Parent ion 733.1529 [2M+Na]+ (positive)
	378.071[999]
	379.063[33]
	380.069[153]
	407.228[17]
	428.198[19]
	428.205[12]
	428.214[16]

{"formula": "C18H17N3OS2", "fragments": "378.071 C18H17N3NaOS2+", "instrument": "Bruker timsTOF Pro 2", "collision_energy": "40 eV", "ccs": "266.0"}
